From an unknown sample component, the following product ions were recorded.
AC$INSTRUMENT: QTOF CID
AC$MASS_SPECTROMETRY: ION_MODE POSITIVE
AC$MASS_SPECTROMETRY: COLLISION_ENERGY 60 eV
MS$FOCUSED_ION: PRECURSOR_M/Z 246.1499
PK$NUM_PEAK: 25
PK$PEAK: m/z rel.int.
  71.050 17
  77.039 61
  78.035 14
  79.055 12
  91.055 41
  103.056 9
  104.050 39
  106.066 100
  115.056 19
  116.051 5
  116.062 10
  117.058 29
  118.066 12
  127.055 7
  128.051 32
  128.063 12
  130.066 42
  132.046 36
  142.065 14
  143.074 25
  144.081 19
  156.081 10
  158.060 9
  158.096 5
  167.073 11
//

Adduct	[M+H]+
Formula	C15H19NO2
Smiles	C=CCCc1ccccc1NC(=O)C1CCCO1
